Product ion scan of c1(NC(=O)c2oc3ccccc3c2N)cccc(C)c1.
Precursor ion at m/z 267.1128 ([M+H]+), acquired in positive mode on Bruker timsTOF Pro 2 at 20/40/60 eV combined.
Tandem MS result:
# moderate [5-30%]
77.038 [C6H5+] / 132.045 [C8H6NO+]
# major [30-100%]
104.050 [C7H6N+] / 160.040 [C9H6NO2+]
Ion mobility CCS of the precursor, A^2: 163.1
